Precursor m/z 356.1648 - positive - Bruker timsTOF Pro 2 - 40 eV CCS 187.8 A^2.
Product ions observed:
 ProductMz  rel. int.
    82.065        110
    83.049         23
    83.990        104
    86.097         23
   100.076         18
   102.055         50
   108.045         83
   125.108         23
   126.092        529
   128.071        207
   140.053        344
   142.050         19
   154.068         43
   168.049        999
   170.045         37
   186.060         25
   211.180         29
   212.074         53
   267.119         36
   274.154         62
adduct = [M+H]+
formula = C16H25N3O4S
smiles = CN(CC(=O)O)CC1CN(C(=O)c2cnc(C(C)(C)C)s2)CCO1
